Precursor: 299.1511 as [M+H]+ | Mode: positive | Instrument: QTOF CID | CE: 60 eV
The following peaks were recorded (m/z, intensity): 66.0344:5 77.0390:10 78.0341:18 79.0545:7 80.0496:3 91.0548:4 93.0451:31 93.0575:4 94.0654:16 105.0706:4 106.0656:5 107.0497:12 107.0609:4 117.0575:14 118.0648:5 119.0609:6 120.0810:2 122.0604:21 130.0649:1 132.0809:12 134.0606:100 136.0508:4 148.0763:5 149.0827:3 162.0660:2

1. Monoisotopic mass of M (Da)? 298.1430
2. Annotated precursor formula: C16H19N4O2+
3. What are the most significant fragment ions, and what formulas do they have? 134.0606 C8H8NO+, 132.0809 C9H10N+, 122.0604 C7H8NO+, 117.0575 C8H7N+, 94.0654 C6H8N+
4. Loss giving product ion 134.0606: C8H11N3O
5. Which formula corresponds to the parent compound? C16H18N4O2
6. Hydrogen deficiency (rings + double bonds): 10
7. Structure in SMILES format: c1(OC)ccc(C)cc1NCCn1nc2ccccn2c1=O
